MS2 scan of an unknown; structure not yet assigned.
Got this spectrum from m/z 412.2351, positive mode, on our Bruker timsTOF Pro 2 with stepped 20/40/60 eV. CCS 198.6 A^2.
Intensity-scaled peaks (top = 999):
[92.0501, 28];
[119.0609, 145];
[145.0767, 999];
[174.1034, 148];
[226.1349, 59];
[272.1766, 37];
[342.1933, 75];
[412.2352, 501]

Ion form [M+H]+; neutral M computed as 412.2351 - 1.0073 = 411.2278.
How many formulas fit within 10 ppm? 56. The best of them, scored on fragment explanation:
C22H29N5O3 +1.9 ppm, 100%
C20H34N3O4P -2.1 ppm, 96%
C20H31F2N5S +2.4 ppm, 97%
C16H30N9O2P +4.4 ppm, 100%
Coverage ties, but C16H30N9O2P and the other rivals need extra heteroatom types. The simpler C22H29N5O3 is right (+1.9 ppm; RDBE 11).
Observed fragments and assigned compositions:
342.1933 C18H24N5O2+, loss of C4H6O
272.1766 C16H22N3O+, loss of C6H8N2O2
226.1349 C14H16N3+, loss of C8H14N2O3
174.1034 C10H12N3+, loss of C12H18N2O3
145.0767 C9H9N2+, loss of C13H21N3O3
119.0609 C7H7N2+, loss of C15H23N3O3
Candidate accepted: n1c(C2CCCO2)noc1C1(OCC)CCN(Cc2cn3cc(C)ccc3n2)CC1, C22H29N5O3.
